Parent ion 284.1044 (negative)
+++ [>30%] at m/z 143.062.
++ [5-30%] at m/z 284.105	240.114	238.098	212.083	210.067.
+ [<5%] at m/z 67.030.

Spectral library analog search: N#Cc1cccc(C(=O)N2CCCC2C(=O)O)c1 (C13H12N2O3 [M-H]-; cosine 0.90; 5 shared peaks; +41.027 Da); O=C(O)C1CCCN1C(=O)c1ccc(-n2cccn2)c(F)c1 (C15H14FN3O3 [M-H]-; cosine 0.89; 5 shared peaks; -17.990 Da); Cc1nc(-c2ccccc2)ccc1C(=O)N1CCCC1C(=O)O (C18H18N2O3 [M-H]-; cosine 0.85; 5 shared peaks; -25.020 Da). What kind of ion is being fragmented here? [M-H]-. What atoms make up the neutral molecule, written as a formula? C15H15N3O3. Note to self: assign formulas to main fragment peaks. 240.114 C14H14N3O-, 238.098 C14H12N3O-, 212.083 C12H10N3O-, 210.067 C12H8N3O-, 143.062 C9H7N2-, 67.030 C3H3N2-. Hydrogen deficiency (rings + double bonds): 10. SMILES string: O=C(O)C1CCCN1C(=O)c1ccc(-n2ccnc2)cc1. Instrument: Bruker timsTOF Pro 2. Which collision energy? 20/40/60 eV combined. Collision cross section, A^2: 172.5.
